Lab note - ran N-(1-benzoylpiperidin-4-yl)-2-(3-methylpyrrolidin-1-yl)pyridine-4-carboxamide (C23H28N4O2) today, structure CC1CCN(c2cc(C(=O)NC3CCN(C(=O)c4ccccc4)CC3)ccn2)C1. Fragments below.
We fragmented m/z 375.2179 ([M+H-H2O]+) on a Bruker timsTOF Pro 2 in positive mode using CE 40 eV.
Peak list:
ABUNDANT (>30%): [131.086 186.067 245.140]
LESS ABUNDANT (5-30%): [91.055 185.083]
LOW ABUNDANCE (<5%): [116.062 117.046 129.071 160.088 203.094]
CCS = 195.2
